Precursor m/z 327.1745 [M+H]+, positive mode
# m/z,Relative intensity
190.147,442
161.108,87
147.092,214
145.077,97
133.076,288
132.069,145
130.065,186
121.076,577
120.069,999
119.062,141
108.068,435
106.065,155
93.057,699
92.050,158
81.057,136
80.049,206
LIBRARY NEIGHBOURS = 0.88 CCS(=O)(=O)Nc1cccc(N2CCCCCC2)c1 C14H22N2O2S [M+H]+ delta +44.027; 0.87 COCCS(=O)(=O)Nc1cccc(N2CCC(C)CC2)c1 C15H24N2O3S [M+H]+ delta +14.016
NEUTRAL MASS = 326.1664
CANDIDATE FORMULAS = C16H26N2O3S (+2.5 ppm), C9H20F6N6 (+5.7 ppm), C15H29Cl2FN2 (-6.0 ppm), C16H29ClF2S (+7.9 ppm); 38 CHNOPSFCl formulas within 10 ppm
FORMULA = C16H26N2O3S
PRECURSOR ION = C16H27N2O3S+
FRAGMENTS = 190.147 C12H18N2+, 147.092 C9H11N2+, 133.076 C8H9N2+, 130.065 C9H8N+, 121.076 C7H9N2+, 120.069 C7H8N2+, 108.068 C6H8N2+, 93.057 C6H7N+
SMILES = COC(C)CS(=O)(=O)Nc1cccc(N2CCCCCC2)c1
NAME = N-[3-(azepan-1-yl)phenyl]-2-methoxypropane-1-sulfonamide
INSTRUMENT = Bruker timsTOF Pro 2
COLLISION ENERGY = 60 eV
CCS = 181.8
